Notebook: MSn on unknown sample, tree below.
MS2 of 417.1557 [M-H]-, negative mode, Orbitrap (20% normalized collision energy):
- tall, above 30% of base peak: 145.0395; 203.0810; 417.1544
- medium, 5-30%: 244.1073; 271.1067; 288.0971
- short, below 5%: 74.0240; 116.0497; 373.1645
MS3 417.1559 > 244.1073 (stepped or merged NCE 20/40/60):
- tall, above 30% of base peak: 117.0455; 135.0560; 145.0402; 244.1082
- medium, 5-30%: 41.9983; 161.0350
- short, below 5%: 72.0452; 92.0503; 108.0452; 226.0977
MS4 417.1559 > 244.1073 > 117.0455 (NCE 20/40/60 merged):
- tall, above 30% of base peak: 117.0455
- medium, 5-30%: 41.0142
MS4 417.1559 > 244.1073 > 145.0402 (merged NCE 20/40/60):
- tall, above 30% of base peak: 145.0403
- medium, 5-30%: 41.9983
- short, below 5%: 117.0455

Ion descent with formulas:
C23H21N4O4- -(C10H7NO2)-> C13H14N3O2- -(C6H9NO2)-> C7H5N2-
C23H21N4O4- -(C10H7NO2)-> C13H14N3O2- -(C5H9NO)-> C8H5N2O-
Formula	C23H22N4O4
Class	Organic acids and derivatives > Carboxylic acids and derivatives
Smiles	n1(CCCC(=O)NC(Cc2c[nH]c3ccccc23)C(=O)O)cnc2ccccc2c1=O
